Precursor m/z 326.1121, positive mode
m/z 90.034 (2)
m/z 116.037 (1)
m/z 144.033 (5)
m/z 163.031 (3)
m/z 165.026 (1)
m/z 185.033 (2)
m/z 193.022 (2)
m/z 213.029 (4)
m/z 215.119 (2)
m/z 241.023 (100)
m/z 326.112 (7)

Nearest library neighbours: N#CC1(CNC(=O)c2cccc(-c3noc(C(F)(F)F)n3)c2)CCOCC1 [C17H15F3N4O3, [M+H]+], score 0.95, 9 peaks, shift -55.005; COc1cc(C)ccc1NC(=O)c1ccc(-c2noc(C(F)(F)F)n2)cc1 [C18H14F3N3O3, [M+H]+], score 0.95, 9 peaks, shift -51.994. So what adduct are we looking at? [M+H]+. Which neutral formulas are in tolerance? C12H24ClN3OS2 (-0.3 ppm), C15H14F3N3O2 (+3.1 ppm), C18H11N7 (-8.5 ppm); 57 CHNOPSFCl formulas within 10 ppm. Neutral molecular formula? C15H14F3N3O2. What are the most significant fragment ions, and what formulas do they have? 241.023 C10H4F3N2O2+; 213.029 C9H4F3N2O+. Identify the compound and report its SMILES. O=C(c1ccc(-c2noc(C(F)(F)F)n2)cc1)N1CCCCC1. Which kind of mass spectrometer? Bruker timsTOF Pro 2. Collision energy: 40 eV. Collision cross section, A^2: 175.3.
